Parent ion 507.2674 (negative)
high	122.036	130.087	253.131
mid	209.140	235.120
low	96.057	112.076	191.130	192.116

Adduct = [2M-H]-
Formula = C11H18N4O3
Fragments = 253.131 C11H17N4O3-, 235.120 C11H15N4O2-, 209.140 C10H17N4O-, 130.087 C6H12NO2-, 122.036 C5H4N3O-
Name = (2S)-4-methyl-2-[2-(3-methyl-1H-1,2,4-triazol-5-yl)acetamido]pentanoic acid
Smiles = Cc1n[nH]c(CC(=O)NC(CC(C)C)C(=O)O)n1
Instrument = Bruker timsTOF Pro 2
Collision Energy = 40 eV
Ccs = 223.1
